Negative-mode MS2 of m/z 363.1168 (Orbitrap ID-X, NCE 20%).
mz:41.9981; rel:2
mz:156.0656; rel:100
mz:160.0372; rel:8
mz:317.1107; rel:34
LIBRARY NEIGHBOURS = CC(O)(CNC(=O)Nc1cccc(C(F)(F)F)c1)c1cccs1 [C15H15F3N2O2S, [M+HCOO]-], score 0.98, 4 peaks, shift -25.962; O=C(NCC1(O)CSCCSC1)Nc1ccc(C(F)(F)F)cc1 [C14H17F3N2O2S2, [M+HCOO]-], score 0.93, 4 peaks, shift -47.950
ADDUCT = [M+HCOO]-
FORMULA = C14H17F3N2O3
FRAGMENTS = 317.1107 C14H16F3N2O3-; 160.0372 C7H5F3N-
SMILES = O=C(NCC1(O)CCOCC1)Nc1ccccc1C(F)(F)F
